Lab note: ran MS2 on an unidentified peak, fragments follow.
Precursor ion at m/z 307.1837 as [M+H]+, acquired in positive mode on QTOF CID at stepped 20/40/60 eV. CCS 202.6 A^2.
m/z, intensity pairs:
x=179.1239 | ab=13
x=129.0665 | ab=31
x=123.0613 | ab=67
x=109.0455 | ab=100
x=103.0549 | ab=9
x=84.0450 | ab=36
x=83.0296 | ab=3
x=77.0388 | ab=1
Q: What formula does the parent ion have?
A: C17H24FN2O2+
Q: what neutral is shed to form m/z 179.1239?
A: C5H8N2O2
Q: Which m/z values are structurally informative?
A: 109.0455 = fluorobenzyl
Q: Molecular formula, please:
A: C17H23FN2O2
Q: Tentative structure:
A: CC(C)(C)CC(NC(=O)C1CCC(=O)N1)c1ccc(F)cc1
